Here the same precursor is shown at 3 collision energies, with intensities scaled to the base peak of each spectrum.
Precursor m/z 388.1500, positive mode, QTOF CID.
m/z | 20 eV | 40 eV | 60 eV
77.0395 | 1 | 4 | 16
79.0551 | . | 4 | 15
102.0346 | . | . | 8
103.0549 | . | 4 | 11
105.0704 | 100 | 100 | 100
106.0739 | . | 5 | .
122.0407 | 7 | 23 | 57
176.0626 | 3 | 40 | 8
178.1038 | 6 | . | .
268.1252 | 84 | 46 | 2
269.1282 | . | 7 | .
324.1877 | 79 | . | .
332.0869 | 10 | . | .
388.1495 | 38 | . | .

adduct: [M+H]+
formula: C20H22FN3O2S
smiles: Cc1ccccc1CS(=O)(=O)c1nnc(-c2ccccc2F)n1CC(C)C
